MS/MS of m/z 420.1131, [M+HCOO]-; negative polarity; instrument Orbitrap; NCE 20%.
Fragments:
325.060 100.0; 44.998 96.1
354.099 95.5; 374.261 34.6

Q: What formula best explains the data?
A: C19H19ClFN3O2
Q: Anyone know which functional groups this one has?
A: benzene ring, pyrimidine, aryl fluoride, aryl chloride
Q: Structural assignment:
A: CCOc1cc2ncnc(NCc3c(F)cccc3Cl)c2cc1OCC
